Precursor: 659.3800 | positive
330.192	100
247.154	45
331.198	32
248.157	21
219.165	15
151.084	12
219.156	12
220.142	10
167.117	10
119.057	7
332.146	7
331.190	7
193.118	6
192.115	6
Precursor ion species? [2M+H]+. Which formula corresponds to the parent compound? C17H23N5O2. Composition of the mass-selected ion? C34H47N10O4+. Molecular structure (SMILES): Cc1cc(CN2CCN(C(=O)C3CCCc4nccn43)CC2)no1. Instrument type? Bruker timsTOF Pro 2. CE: 60 eV. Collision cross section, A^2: 278.5.
